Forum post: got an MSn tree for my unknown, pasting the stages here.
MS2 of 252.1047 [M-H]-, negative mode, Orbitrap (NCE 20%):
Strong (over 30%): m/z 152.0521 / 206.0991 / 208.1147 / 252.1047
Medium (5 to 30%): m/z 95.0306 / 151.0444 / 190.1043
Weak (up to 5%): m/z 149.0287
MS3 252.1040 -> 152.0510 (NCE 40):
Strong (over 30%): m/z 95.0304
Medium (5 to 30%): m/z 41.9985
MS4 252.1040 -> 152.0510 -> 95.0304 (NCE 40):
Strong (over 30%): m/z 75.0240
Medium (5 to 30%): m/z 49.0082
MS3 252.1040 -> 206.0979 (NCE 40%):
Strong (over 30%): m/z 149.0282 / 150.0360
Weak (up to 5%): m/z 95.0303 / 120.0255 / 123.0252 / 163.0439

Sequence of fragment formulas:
C13H15FNO3- -(CH2O2)-> C12H13FNO-
formula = C13H16FNO3
smiles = CCC(C)N(CC(=O)O)C(=O)c1ccc(F)cc1
